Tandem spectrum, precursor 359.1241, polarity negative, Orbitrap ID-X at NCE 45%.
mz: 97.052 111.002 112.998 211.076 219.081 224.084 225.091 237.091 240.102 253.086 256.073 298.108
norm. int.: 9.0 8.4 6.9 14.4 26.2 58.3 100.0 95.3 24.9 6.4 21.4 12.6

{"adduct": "[M-H]-", "neutral_mass": "360.1321", "formula": "C18H20N2O6", "precursor_ion": "C18H19N2O6-", "fragments": "256.073 C15H12O4-, 240.102 C15H14NO2-, 237.091 C16H13O2-, 225.091 C15H13O2-, 224.084 C15H12O2-", "class": "Amino acids, peptides, and analogues", "name": "L,L-dityrosine", "smiles": "NC(Cc1ccc(O)c(-c2cc(CC(N)C(=O)O)ccc2O)c1)C(=O)O"}
